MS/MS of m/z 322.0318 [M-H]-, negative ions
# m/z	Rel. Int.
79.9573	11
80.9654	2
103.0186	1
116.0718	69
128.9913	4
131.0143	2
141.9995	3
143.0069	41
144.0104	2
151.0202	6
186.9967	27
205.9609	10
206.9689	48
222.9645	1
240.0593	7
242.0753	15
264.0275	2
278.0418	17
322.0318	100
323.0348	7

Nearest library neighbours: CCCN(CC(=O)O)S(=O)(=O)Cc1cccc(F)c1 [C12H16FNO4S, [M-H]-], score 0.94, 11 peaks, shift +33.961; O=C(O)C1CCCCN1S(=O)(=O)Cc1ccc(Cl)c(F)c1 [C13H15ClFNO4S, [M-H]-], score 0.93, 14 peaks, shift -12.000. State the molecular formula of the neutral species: C12H15ClFNO4S. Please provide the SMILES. C(C(=O)O)N(CCC)S(=O)(=O)Cc1ccc(F)c(Cl)c1. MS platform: Bruker timsTOF Pro 2. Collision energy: stepped 20/40/60 eV. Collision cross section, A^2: 167.1.
